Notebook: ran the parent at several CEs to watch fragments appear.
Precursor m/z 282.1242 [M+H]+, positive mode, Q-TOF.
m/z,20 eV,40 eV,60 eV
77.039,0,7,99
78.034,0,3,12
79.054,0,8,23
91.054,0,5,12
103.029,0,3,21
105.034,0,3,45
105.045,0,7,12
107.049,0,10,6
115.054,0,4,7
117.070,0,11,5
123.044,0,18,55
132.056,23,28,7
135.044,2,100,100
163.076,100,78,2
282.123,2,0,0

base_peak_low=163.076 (C10H11O2+); base_peak_high=135.044 (C8H7O2+)
Q: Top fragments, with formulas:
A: 163.076 C10H11O2+, 135.044 C8H7O2+, 132.056 C7H6N3+, 123.044 C7H7O2+, 117.070 C9H9+, 105.045 C6H5N2+, 105.034 C7H5O+, 103.029 C6H3N2+
Q: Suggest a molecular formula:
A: C16H15N3O2
Q: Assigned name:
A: 2-{[(3,4-dihydro-2H-1,5-benzodioxepin-7-yl)methyl]amino}pyridine-3-carbonitrile
Q: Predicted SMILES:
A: N#Cc1cccnc1NCc1ccc2c(c1)OCCCO2
